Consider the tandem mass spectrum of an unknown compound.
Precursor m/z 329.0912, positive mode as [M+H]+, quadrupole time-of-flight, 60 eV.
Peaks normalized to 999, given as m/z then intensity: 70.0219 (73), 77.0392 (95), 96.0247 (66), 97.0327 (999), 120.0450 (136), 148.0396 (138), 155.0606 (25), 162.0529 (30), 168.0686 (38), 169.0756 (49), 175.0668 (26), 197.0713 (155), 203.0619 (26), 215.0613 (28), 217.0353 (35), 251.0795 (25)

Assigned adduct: [M+H]+. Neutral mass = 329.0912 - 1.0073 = 328.0839 Da.
Taking C15H12F4N2O2 from the 83 candidates at 10 ppm (+1.3 ppm error, RDBE 9).
Which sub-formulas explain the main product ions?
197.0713 C12H9N2O+, loss of C3H4F4O
148.0396 C8H6NO2+, loss of C7H7F4N
97.0327 C5H4FN+, loss of C10H9F3NO2
96.0247 C5H3FN+, loss of C10H10F3NO2
Likely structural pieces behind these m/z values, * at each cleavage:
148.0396 *C(=O)N(*)c1ccccc1OC
97.0327 *c1ccncc1F
96.0247 *c1ccncc1F
Answer: C15H12F4N2O2, COc1ccccc1N(CC(F)(F)F)C(=O)c1ccncc1F
